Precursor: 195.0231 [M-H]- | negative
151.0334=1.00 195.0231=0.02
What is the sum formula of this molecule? C8H8N2O2S
Determine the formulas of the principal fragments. 151.0334 C7H7N2S-
Which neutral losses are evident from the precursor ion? CO2 (carbon dioxide) to 151.0334
Note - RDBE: 6
Resolved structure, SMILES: Cc1nn(C)c2sc(C(=O)O)cc12
Which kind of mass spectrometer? Orbitrap ID-X
CE: NCE 15
